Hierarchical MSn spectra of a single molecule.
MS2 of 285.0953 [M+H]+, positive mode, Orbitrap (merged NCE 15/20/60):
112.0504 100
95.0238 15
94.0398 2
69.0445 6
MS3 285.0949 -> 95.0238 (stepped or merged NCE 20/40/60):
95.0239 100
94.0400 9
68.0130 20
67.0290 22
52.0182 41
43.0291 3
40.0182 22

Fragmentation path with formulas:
C9H13N6O5+ -(C5H10N4O4)-> C4H3N2O+
Q: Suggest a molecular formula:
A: C9H12N6O5
Q: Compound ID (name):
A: 4'-Azidocytidine
Q: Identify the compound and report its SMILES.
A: N(=[N+]=[N-])C1(CO)OC(n2ccc(N)nc2=O)C(O)C1O
